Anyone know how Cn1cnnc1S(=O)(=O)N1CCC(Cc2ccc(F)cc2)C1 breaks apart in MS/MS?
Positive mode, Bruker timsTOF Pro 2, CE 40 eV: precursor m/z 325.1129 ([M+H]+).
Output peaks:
**+++ [> 30 %]** 84.0562 [C3H6N3+] 109.0456 [C7H6F+] 149.0770 [C10H10F+]
**++ [5–30 %]** 135.0613 [C9H8F+] 150.0755 161.0770 [C11H10F+] 163.0287 [C3H7N4O2S+] 163.0924 [C11H12F+] 175.0292 178.1032 [C11H13FN+] 325.1141 [C14H18FN4O2S+]
**+ [≤ 5 %]** 82.0657 [C5H8N+] 83.0482 111.0673 129.0705 146.0023 [C3H4N3O2S+] 146.0532 [C10H7F+] 147.0612 [C10H8F+] 261.1522
